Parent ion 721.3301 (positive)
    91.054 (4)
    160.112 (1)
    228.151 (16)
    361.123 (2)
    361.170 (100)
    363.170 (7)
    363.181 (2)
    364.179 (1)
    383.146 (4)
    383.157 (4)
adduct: [2M+H]+
formula: C18H24N4O2S
fragments: 91.054 C7H7+
smiles: c1cccc(CS(=O)(=O)N2CCCC2c2nnc3n2CCCCC3)c1
instrument: Bruker timsTOF Pro 2
collision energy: 20/40/60 eV combined
ccs: 258.2
